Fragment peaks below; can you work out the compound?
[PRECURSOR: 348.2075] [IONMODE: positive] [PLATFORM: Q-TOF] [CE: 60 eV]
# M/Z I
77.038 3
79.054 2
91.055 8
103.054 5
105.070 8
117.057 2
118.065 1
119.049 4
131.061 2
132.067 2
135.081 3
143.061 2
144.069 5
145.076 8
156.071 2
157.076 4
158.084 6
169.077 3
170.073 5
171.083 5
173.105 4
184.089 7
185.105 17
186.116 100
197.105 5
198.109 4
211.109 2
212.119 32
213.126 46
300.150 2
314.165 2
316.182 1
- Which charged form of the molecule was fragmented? [M+H]+
- Monoisotopic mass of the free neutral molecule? 347.1998
- Deduce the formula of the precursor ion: C22H26N3O+
- Which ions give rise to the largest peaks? 212.119 C13H14N3+; 186.116 C12H14N2+; 184.089 C11H10N3+; 105.070 C8H9+; 91.055 C7H7+
- What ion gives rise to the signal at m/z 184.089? C11H10N3+
- From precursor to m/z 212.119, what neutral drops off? C9H12O
- Which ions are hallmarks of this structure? 91.055 = benzyl/tropylium
- Suggest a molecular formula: C22H25N3O
- Rings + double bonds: 12
- Functional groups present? methoxy, aniline nitrogen, benzene ring, imidazole
- Identify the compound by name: 3-{5H,6H,7H,8H-imidazo[1,2-a]pyridin-2-yl}-N-{[4-(methoxymethyl)phenyl]methyl}aniline
- Tentative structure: COCc1ccc(CNc2cccc(-c3cn4c(n3)CCCC4)c2)cc1
